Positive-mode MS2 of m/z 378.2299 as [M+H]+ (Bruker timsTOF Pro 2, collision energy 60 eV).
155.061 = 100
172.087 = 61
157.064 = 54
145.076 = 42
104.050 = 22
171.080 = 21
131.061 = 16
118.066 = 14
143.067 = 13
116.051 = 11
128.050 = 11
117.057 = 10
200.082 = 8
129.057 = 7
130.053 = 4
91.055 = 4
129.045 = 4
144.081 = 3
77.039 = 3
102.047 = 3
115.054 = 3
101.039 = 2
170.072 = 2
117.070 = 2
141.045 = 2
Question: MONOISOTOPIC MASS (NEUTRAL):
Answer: 377.2216
Question: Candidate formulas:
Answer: C14H31F4N5S (-2.7 ppm), C22H27N5O (+2.8 ppm), C18H32FNO6 (+3.3 ppm), C15H32N5O4P (+9.1 ppm), C22H32FNOS (+10.0 ppm); 32 CHNOPSFCl formulas within 10 ppm
Question: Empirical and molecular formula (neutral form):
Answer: C22H27N5O
Question: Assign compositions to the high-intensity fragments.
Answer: 172.087 C10H10N3+; 155.061 C10H7N2+; 145.076 C9H9N2+
Question: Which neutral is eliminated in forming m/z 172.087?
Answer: C12H18N2O
Question: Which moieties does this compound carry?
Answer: amide; tertiary amine; aniline nitrogen; benzene ring; pyrazole
Question: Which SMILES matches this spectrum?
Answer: CCN(CC)Cc1ccc(NC(=O)c2cccc(Nc3cnn(C)c3)c2)cc1
